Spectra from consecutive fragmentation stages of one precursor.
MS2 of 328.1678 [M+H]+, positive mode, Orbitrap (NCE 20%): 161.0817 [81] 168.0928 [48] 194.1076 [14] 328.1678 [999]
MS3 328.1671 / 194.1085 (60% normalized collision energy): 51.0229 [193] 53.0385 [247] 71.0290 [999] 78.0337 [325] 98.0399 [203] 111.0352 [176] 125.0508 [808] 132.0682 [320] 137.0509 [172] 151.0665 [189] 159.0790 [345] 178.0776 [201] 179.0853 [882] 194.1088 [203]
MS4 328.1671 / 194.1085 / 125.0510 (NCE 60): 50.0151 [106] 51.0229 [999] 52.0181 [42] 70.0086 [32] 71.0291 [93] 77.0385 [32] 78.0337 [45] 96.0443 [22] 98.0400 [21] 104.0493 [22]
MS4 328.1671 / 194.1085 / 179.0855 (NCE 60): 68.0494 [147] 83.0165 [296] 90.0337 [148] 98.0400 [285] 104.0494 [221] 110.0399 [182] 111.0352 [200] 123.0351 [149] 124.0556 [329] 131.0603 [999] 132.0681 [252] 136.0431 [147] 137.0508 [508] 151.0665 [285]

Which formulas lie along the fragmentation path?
C16H19FN7+, minus C6H6N4 gives C10H13FN3+, minus C4H7N gives C6H6FN2+
C16H19FN7+, minus C6H6N4 gives C10H13FN3+, minus CH3 gives C9H10FN3+
formula	C16H18FN7
smiles	CCc1ncnc(N2CCN(c3ncnc4cc[nH]c34)CC2)c1F
